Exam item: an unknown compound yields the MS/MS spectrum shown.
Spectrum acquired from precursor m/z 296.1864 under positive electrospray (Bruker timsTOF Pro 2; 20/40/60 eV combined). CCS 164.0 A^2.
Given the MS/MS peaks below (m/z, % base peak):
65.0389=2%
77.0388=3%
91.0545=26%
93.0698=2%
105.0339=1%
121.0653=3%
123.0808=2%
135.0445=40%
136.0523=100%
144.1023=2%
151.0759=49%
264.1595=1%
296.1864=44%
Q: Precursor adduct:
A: [M+H]+
Q: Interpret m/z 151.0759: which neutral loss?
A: C7H15NO2
Q: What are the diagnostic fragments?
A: 91.0545 = benzyl/tropylium, 77.0388 = phenyl
Q: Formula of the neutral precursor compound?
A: C16H25NO4
Q: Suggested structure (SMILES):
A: c1(OC)cccc(CN2CC(OC)CC2COC)c1OC
